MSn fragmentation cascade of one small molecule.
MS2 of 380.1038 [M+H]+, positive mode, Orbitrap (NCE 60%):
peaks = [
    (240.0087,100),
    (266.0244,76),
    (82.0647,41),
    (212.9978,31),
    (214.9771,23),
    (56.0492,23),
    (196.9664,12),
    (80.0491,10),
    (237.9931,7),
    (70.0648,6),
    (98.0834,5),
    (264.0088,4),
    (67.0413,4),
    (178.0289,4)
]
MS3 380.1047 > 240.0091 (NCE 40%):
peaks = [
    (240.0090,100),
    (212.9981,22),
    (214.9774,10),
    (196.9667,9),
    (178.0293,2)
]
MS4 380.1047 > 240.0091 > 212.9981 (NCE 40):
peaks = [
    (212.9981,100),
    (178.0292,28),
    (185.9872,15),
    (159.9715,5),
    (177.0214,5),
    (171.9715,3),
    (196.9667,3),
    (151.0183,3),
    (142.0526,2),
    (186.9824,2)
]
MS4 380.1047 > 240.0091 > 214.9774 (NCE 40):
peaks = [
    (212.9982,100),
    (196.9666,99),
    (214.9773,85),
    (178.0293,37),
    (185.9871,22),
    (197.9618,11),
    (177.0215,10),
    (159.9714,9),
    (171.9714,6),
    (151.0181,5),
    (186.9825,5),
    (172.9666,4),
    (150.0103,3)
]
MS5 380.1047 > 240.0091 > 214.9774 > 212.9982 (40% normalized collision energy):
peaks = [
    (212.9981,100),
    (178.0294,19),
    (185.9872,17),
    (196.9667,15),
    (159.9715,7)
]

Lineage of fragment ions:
C17H20Cl2N5O+ -(C7H12N2O)-> C10H8Cl2N3+ -(CHN)-> C9H7Cl2N2+
FORMULA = C17H19Cl2N5O
SMILES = O=C(CN1CCN(c2cnc3cc(Cl)c(Cl)cc3n2)CC1)NC1CC1
